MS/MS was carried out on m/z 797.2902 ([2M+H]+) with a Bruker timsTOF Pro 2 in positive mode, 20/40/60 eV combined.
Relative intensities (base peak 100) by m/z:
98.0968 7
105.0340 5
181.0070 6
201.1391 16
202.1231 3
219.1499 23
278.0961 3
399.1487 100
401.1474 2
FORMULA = C20H22N4O3S
PRECURSOR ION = C40H45N8O6S2+
SMILES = O=C(NCC1CCCCN1S(=O)(=O)c1c[nH]c2ncccc12)c1ccccc1
